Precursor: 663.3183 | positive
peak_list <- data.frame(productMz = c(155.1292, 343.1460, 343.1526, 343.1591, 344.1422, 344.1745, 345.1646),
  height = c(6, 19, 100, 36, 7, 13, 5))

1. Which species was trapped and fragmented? [2M+Na]+
2. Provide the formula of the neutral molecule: C16H21FN4O2
3. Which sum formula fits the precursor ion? C32H42F2N8NaO4+
4. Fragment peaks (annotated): 155.1292 C7H15N4+
5. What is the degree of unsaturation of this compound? 8
6. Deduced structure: COCc1nc2n(n1)CC(NCc1cccc(OC)c1F)CC2
7. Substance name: N-[(2-fluoro-3-methoxyphenyl)methyl]-2-(methoxymethyl)-5H,6H,7H,8H-[1,2,4]triazolo[1,5-a]pyridin-6-amine
8. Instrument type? Bruker timsTOF Pro 2
9. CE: 40 eV
10. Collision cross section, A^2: 239.8
